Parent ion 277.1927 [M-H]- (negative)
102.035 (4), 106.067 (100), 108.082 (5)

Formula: C16H26N2O2
Fragments: 108.082 C7H10N-, 106.067 C7H8N-
Smiles: O1C(C)C(C)C(C(=O)NCC2(C#N)CCCCC2)C1C
Instrument: Bruker timsTOF Pro 2
Collision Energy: 60 eV
Ccs: 171.9
